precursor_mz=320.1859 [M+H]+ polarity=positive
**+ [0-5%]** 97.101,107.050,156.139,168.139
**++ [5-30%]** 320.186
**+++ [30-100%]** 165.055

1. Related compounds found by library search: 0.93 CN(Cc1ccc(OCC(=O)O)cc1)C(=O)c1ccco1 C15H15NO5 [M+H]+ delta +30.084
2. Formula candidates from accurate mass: C18H25NO4 (+0.8 ppm), C16H27F2NOS (+1.5 ppm), C13H26ClN5O2 (+3.5 ppm), C13H25F4NO3 (+4.9 ppm), C15H29NO4S (-9.7 ppm); 20 CHNOPSFCl formulas within 10 ppm
3. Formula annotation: C18H25NO4
4. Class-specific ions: 107.050 = hydroxybenzyl
5. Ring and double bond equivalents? 7
6. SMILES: CN(Cc1ccc(OCC(=O)O)cc1)C(=O)C1CCCCCC1
7. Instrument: Bruker timsTOF Pro 2
8. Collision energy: 20 eV
9. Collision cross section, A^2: 181.2
